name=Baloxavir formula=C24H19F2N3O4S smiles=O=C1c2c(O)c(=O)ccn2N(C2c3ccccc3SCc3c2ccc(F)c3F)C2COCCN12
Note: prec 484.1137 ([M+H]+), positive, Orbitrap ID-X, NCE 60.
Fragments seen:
Big peaks (above 30% of base peak) | 214.0585
Mid-size peaks (5-30%) | 247.0382; 215.0663; 236.0662; 227.0322
Small peaks (below 5%) | 183.0602
